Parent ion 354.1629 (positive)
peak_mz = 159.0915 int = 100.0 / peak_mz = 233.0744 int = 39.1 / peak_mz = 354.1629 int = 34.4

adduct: [M+H]+
candidate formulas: C20H23N3OS (-1.6 ppm), C12H25ClFN7S (-2.4 ppm), C11H22F2N7O2P (+4.4 ppm); 28 CHNOPSFCl formulas within 5 ppm
formula: C20H23N3OS
rdbe: 11
smiles: c1ccc(CC)c(NC(=O)CSC2=NC(C)(C)Nc3ccccc32)c1
instrument: Orbitrap ID-X
collision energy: NCE 20
